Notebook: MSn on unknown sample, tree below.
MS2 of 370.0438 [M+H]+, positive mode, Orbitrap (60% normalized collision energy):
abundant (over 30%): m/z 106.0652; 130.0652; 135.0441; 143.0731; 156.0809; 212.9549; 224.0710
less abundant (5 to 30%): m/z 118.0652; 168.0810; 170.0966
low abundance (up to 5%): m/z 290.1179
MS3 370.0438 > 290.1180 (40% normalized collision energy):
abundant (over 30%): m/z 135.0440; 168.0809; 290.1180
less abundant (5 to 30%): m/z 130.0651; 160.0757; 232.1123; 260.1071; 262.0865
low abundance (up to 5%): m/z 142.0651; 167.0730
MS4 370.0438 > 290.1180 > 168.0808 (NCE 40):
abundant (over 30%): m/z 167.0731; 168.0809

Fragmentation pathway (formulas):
C19H17BrNO2+ -(BrH)-> C19H16NO2+ -(C7H6O2)-> C12H10N+
Question: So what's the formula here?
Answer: C19H16BrNO2
Question: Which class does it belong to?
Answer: Hydroquinolines
Question: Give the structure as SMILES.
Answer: Brc1cc2c(cc1C1Nc3ccccc3C3C=CCC31)OCO2
